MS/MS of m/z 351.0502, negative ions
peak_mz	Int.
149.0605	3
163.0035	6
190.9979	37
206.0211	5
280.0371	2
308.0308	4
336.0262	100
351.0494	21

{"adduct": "[M-H]-", "neutral_mass": "352.0583", "formula": "C19H12O7", "fragments": "336.0262 C18H8O7-; 308.0308 C17H8O6-; 206.0211 C10H6O5-; 190.9979 C9H3O5-; 163.0035 C8H3O4-", "neutral_losses": "CH3 (a methyl radical) to 336.0262", "class": "Coumarins and derivatives / Hydroxycoumarins", "smiles": "COc1cc2cc(Oc3ccc4ccc(=O)oc4c3)c(=O)oc2cc1O", "name": "Daphnoretin", "reported_from": "Wikstroemia indica, Stellera chamaejasme, among others", "instrument": "Orbitrap ID-X", "collision_energy": "30% (normalized)"}
